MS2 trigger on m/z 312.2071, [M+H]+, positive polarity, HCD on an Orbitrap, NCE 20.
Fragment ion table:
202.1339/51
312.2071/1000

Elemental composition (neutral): C19H25N3O
Major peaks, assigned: 202.1339 C12H16N3+
Anyone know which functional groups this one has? amide, benzene ring, piperidine, imidazole
Structure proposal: C1C(c2nc3ccccc3[nH]2)CCCN1C(=O)C1CCCCC1
